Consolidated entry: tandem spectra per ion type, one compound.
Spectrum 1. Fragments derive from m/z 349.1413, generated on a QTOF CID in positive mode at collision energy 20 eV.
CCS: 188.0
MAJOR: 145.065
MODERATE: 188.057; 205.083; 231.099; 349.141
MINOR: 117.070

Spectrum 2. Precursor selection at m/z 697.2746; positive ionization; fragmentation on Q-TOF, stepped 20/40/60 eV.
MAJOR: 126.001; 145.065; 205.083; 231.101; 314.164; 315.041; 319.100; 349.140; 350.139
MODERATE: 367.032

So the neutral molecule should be 348.1340 from 349.1413 as [M+H]+; 348.1337 from 697.2746 as [2M+H]+.
Empirical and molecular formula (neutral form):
C18H16N6O2
What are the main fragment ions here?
from the [M+H]+ precursor, 231.099 C10H11N6O+, 205.083 C8H9N6O+, 188.057 C8H6N5O+, 145.065 C10H9O+
What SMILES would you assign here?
CC(NC(=O)Nc1cnn(-c2ncccn2)c1)c1cc2ccccc2o1
Name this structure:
1-[(1S)-1-(1-benzofuran-2-yl)ethyl]-3-[1-(pyrimidin-2-yl)-1H-pyrazol-4-yl]urea
